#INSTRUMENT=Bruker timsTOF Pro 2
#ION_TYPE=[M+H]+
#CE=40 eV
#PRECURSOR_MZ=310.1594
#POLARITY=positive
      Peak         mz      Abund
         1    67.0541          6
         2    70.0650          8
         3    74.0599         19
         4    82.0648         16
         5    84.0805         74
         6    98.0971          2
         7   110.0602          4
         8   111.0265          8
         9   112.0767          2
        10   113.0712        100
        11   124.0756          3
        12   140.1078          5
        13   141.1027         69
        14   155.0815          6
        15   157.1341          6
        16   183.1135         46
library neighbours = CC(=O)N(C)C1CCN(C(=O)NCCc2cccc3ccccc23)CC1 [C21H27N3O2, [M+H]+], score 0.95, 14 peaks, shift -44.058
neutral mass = 309.1511
formula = C15H23N3O2S
fragments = 183.1135 C9H15N2O2+, 141.1027 C7H13N2O+, 113.0712 C5H9N2O+, 84.0805 C5H10N+, 74.0599 C3H8NO+
diagnostic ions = 84.0805 = tetrahydropyridinium (piperidine type)
name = 4-(N-methylacetamido)-N-[2-(thiophen-3-yl)ethyl]piperidine-1-carboxamide
smiles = CC(=O)N(C)C1CCN(C(=O)NCCc2ccsc2)CC1
